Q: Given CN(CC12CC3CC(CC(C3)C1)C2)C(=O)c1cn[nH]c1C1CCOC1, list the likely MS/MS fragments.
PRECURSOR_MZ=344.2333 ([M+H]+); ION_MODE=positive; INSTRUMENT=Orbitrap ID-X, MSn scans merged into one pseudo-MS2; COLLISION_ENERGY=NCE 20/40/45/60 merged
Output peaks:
| Ion m/z | Relative |
| ---: | ---: |
| 55.0542 | 3 |
| 65.0385 | 20 |
| 67.0541 | 8 |
| 69.0698 | 2 |
| 79.0541 | 8 |
| 81.0698 | 13 |
| 91.0542 | 5 |
| 92.0494 | 13 |
| 93.0698 | 20 |
| 95.0491 | 5 |
| 95.0854 | 2 |
| 107.0854 | 10 |
| 119.0603 | 43 |
| 121.1011 | 4 |
| 137.0708 | 15 |
| 147.0552 | 5 |
| 149.1324 | 53 |
| 165.0659 | 15 |
| 180.1747 | 100 |
| 344.2326 | 56 |
